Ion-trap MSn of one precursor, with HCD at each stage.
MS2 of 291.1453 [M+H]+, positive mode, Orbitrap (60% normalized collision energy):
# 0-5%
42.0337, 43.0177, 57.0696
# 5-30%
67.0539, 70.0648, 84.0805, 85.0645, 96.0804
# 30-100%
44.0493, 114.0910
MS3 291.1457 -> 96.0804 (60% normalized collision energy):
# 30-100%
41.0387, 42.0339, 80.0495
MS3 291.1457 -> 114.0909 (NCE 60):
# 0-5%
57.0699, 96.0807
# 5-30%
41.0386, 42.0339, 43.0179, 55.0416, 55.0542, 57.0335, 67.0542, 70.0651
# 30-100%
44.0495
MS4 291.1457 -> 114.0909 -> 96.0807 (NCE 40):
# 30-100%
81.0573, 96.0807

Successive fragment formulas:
C14H19N4O3+ -(C8H9N3O3)-> C6H10N+
C14H19N4O3+ -(C8H7N3O2)-> C6H12NO+ -(H2O)-> C6H10N+
FORMULA	C14H18N4O3
SMILES	O=C(CN1CCCC1CO)Nc1ccc2[nH]c(=O)[nH]c2c1
